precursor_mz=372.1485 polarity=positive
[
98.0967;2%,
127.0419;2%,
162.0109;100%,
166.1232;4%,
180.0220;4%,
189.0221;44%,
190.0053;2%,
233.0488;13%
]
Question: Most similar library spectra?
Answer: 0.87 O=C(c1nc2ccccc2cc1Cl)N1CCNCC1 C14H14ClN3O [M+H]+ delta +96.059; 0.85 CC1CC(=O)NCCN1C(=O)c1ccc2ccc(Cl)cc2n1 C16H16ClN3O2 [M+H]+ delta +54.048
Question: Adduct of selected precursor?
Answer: [M+H]+
Question: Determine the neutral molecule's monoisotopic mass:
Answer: 371.1401
Question: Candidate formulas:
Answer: C14H26FNO7S (-0.5 ppm), C20H22ClN3O2 (+3.1 ppm), C10H20ClF2N9O2 (+4.2 ppm); 78 CHNOPSFCl formulas within 10 ppm
Question: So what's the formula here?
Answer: C20H22ClN3O2
Question: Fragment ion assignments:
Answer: 233.0488 C12H10ClN2O+; 189.0221 C10H6ClN2+; 166.1232 C10H16NO+; 162.0109 C9H5ClN+
Question: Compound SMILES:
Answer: O=C(C1CC1)N1CCN(C(=O)c2ccc3ccc(Cl)cc3n2)C(C)(C)C1
Question: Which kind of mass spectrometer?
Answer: Bruker timsTOF Pro 2
Question: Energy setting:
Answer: 60 eV
